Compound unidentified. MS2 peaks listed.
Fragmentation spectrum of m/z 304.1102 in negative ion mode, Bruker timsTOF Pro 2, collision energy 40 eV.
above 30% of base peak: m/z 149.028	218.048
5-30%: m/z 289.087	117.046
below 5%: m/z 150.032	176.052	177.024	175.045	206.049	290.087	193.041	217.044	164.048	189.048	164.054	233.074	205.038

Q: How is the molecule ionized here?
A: [M-H]-
Q: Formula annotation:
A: C15H16FN3O3
Q: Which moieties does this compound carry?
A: amide; lactam; methoxy; benzene ring; indole; aryl fluoride
Q: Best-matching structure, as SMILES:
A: COc1ccc(F)c2[nH]c(C(=O)N3CCNC(=O)CC3)cc12
